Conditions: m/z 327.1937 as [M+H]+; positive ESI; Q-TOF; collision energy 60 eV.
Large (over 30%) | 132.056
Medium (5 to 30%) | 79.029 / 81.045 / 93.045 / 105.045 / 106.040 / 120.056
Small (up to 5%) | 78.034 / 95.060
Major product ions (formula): 132.056 C7H6N3+, 120.056 C6H6N3+, 79.029 C4H3N2+
What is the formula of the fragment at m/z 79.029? C4H3N2+
Neutral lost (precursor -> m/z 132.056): C10H17N3O
Give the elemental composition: C17H22N6O
Propose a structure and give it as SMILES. CC(C)n1nccc1C1OCCC1NCc1cnc2cnccn12
